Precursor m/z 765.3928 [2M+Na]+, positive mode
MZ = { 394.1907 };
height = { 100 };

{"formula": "C21H26FN3O2", "fragments": "394.1907 C21H26FN3NaO2+", "instrument": "Bruker timsTOF Pro 2", "collision_energy": "40 eV", "ccs": "280.6"}
